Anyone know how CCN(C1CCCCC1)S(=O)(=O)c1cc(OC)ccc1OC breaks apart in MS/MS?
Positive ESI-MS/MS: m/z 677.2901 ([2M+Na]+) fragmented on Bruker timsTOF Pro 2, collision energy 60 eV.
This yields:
m/z (Th)|I(rel) %|assignment
109.0651|4|C7H9O+
137.0603|17|C8H9O2+
246.0792|8|C10H16NO4S+
350.1402|100|C16H25NNaO4S+
